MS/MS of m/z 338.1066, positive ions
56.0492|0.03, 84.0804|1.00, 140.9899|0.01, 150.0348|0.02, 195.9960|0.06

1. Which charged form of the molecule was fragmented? [M+H]+
2. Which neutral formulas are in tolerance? C16H17ClFN3O2 (0.0 ppm), C13H20FNO6S (-0.6 ppm), C9H19N7O3S2 (+0.7 ppm), C11H17ClF5N3O (+3.8 ppm), C12H19NO10 (-4.7 ppm); 34 CHNOPSFCl formulas within 5 ppm
3. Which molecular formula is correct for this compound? C16H17ClFN3O2
4. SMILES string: CNC(=O)C1CCCCN1C(=O)c1[nH]c2ccc(F)cc2c1Cl
5. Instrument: Orbitrap ID-X
6. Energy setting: NCE 60
